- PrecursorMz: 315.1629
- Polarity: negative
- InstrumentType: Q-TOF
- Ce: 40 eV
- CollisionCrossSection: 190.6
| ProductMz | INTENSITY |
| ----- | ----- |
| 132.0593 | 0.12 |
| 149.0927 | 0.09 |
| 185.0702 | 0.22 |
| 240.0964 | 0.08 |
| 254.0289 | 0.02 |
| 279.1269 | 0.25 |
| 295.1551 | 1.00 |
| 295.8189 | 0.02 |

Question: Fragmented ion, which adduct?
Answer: [M-H]-
Question: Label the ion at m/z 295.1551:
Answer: C17H19N4O-
Question: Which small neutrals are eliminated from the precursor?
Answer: FH (hydrogen fluoride) to 295.1551
Question: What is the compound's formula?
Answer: C17H21FN4O
Question: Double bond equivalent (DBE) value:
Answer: 9
Question: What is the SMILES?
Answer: c1(NC(=O)CCC)cc(-c2nnc3n2CCCCC3)ccc1F
